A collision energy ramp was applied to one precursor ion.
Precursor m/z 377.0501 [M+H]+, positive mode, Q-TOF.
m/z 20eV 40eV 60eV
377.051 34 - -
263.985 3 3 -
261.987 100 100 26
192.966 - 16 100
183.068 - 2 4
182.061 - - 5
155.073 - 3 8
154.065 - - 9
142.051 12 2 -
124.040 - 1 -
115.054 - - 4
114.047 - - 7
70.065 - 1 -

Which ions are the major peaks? 261.987 C12H9BrNO+, 142.051 C6H8NO3+. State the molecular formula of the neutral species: C17H17BrN2O3. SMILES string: Cn1c(C(=O)N2CCC(C(=O)O)C2)ccc1-c1cccc(Br)c1.
